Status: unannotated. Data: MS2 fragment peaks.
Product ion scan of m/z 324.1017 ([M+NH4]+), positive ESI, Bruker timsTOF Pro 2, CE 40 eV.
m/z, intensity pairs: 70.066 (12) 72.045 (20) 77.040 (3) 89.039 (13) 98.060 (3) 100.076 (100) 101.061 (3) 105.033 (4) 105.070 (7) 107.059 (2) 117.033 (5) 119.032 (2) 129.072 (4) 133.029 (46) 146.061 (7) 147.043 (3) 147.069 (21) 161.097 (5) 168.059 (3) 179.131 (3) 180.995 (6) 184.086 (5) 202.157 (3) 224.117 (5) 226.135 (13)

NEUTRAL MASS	306.0674
PRECURSOR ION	C14H18N3O4S+
FRAGMENTS	180.995 C8H5O3S+, 117.033 C8H5O+, 100.076 C5H10NO+, 98.060 C5H8NO+, 89.039 C7H5+, 70.066 C4H8N+
DIAGNOSTIC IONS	77.040 = phenyl
FORMULA	C14H14N2O4S
SMILES	O=S(=O)(c1cc2ccccc2o1)N(C)C1(C#N)CCOC1
